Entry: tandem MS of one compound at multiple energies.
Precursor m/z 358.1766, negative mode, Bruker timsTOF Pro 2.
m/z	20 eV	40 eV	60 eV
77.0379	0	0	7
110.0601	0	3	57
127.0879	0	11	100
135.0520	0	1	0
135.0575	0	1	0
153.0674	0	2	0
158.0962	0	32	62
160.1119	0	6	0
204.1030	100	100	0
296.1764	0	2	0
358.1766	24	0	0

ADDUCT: [M+HCOO]-
FRAGMENTS: 110.0601 C6H8NO-
FORMULA: C18H23N3O2
SMILES: CCN1CCC(N(CC)C(=O)c2coc(-c3ccccc3)n2)C1
